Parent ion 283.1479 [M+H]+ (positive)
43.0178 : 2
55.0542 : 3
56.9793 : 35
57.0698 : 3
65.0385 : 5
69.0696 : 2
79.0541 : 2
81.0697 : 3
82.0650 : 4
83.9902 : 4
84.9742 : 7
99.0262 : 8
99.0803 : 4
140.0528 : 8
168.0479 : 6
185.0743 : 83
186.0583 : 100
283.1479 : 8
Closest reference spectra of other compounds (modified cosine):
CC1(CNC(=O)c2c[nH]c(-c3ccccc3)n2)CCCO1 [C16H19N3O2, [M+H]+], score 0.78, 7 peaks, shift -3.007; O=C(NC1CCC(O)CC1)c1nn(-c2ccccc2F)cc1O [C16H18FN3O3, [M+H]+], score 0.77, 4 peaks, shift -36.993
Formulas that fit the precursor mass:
C22H18 (-0.8 ppm), C14H22N2O2S (+1.5 ppm), C13H27ClO2S (-5.0 ppm); 13 CHNOPSFCl formulas within 5 ppm
Which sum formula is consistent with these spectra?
C14H22N2O2S
Which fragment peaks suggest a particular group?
57.0698 = butyl cation
What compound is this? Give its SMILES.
CC(C)Cc1nc(C(=O)NC2(C)CCOCC2)cs1
Instrument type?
Orbitrap ID-X, MSn scans merged into one pseudo-MS2
Which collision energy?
stepped or merged NCE 15/20/40/60
